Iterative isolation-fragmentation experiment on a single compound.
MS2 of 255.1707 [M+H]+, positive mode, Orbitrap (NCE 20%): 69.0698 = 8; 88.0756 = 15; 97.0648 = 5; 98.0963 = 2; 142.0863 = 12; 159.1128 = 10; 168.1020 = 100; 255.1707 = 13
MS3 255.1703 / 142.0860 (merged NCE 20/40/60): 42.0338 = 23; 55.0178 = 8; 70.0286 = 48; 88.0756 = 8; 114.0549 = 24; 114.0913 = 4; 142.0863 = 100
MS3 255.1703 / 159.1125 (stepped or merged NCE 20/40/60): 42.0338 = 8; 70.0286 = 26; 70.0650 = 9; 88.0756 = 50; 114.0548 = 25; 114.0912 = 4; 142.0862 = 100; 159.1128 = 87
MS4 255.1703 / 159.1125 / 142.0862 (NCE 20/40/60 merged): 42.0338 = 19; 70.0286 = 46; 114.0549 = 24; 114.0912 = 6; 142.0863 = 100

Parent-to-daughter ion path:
C13H23N2O3+, minus C6H11NO gives C7H12NO2+
C13H23N2O3+, minus C6H8O gives C7H15N2O2+, minus H3N gives C7H12NO2+
{"formula": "C13H22N2O3", "smiles": "O=C(NCCC(=O)N1CCOCC1)C1CCCC1"}
